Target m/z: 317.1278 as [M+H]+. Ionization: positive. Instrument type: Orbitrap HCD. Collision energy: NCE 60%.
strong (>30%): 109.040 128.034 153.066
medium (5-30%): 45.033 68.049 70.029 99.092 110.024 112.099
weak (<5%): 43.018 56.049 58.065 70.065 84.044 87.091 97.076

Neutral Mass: 316.1205
Formula: C12H20N4O4S
Rdbe: 5
Groups: amide, tertiary amine, sulfonamide, piperazine
Smiles: Cc1cc(C(=O)NCCN2CCN(S(C)(=O)=O)CC2)no1
